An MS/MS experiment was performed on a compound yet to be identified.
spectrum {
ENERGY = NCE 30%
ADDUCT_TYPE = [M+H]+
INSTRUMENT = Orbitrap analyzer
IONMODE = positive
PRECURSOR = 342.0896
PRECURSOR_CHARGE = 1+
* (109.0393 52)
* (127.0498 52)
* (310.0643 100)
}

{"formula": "C17H15N3O3S", "smiles": "COC(=O)c1sc(-c2ccccc2)cc1NC(=O)c1ccn(C)n1"}
